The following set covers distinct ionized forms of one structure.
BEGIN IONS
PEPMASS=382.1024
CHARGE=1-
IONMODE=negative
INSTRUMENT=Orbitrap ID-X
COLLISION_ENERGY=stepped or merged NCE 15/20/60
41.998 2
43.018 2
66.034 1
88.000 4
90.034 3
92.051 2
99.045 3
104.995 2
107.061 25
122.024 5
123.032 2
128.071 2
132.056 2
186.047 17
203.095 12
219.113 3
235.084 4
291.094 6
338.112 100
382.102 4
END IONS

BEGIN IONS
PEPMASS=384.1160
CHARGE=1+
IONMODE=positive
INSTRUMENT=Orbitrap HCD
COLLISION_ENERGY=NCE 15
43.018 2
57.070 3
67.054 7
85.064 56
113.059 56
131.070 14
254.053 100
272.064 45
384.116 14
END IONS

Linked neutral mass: 383.1097 from 382.1024 as [M-H]-, 383.1087 from 384.1160 as [M+H]+
FORMULA	C17H16F3N3O4
FRAGMENTS	from the [M+H]+ precursor, 272.064 C11H9F3N3O2+; 254.053 C11H7F3N3O+; 113.059 C6H9O2+; 85.064 C5H9O+; 67.054 C5H7+
SMILES	O=C(O)c1cnn(-c2cccc(NC(=O)C3CCCOC3)c2)c1C(F)(F)F
